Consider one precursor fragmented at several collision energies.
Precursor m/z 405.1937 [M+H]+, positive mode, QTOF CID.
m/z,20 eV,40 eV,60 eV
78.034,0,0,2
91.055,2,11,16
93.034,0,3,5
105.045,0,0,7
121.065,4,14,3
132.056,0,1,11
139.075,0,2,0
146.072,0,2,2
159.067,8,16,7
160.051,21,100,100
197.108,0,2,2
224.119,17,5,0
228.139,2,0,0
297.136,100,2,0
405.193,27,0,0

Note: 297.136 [C16H17N4O2+] is the top peak at low CE, replaced by 160.051 [C8H6N3O+] once the energy is high.
Fragments	297.136 C16H17N4O2+; 160.051 C8H6N3O+; 159.067 C8H7N4+; 132.056 C7H6N3+; 121.065 C8H9O+; 91.055 C7H7+
Formula	C23H24N4O3
Smiles	Cc1ccn2ncc(C(=O)NC3C4CCC(C4)C3C(=O)OCc3ccccc3)c2n1
